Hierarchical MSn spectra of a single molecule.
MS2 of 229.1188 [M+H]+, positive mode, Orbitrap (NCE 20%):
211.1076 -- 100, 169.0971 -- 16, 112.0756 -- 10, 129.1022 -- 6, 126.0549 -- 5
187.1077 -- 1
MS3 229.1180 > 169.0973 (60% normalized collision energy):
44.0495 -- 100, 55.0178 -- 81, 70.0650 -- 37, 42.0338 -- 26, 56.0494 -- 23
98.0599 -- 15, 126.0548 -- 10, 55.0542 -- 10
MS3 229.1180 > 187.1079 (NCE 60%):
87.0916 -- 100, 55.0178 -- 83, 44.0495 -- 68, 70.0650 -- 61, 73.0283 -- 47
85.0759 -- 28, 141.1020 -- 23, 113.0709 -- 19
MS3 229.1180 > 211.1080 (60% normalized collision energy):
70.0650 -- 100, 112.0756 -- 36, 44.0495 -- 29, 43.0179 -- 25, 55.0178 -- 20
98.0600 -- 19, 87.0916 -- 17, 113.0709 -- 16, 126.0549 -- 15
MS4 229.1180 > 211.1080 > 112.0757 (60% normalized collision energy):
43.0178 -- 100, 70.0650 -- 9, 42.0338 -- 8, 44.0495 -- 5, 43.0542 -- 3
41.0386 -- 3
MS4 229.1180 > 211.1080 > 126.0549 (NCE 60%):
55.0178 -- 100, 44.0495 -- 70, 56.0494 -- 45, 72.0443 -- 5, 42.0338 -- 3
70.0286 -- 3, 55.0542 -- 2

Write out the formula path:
C10H17N2O4+ -(C2H4O2)-> C8H13N2O2+
C10H17N2O4+ -(C2H2O)-> C8H15N2O3+
C10H17N2O4+ -(H2O)-> C10H15N2O3+ -(C4H5NO2)-> C6H10NO+
C10H17N2O4+ -(H2O)-> C10H15N2O3+ -(C4H7NO)-> C6H8NO2+
What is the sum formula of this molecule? C10H16N2O4. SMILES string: CC(=O)N1CCN(C(=O)CCC(=O)O)CC1.
